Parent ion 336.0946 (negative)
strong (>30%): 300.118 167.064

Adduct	[M+Cl]-
Formula	C16H19N3OS
Precursor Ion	C16H19ClN3OS-
Neutral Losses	ClH (hydrogen chloride) to 300.118
Smiles	Cc1ccc(NC(=O)Nc2nc3c(s2)CC(C)CC3)cc1
Instrument	Orbitrap ID-X
Collision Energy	NCE 15%
